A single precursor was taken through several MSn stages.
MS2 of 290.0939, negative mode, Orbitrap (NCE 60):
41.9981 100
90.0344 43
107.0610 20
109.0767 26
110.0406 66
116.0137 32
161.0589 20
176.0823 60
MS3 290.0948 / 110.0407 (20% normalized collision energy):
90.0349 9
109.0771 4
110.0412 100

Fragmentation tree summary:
C14H13FN3O3-, minus C8H8N2O3 gives C6H5FN-
{"adduct": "[M-H]-", "formula": "C14H14FN3O3", "smiles": "Cc1nn(C)c(C)c1C(=O)Nc1ccc(F)c(C(=O)O)c1"}
